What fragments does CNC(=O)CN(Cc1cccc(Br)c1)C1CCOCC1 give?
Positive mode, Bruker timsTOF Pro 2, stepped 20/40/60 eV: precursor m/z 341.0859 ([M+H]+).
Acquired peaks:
89.0395/4,90.0474/9,168.9656/100,197.9924/11,238.0237/5,257.0295/15,269.0291/19,282.0493/16,341.0865/44
CCS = 171.8
